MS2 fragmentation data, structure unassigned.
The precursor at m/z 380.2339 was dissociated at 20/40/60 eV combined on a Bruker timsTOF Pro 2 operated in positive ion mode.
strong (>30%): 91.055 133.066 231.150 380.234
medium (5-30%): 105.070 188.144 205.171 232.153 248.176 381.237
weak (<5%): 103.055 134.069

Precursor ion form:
[M+H]+
Formula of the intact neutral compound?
C23H29N3O2
Assigned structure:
C1C(CNC(=O)NC2CCOc3ccccc32)CCCN1Cc1ccccc1
